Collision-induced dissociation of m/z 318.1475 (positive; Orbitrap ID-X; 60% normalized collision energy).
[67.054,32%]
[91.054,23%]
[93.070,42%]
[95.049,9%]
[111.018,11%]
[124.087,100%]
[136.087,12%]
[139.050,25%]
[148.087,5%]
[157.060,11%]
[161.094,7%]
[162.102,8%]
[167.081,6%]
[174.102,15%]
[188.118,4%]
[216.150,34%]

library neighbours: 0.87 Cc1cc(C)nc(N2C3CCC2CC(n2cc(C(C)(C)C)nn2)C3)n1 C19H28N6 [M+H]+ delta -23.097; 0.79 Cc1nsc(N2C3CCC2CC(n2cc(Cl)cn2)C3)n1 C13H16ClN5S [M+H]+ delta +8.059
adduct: [M+H]+
formula: C16H20ClN5
fragments: 216.150 C13H18N3+, 124.087 C6H10N3+, 93.070 C7H9+
smiles: Cc1ncnc(N2C3CCC2CC(n2cc(Cl)cn2)C3)c1C
